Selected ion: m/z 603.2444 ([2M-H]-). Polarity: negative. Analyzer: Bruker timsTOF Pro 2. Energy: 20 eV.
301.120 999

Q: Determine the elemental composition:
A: C16H18N2O4
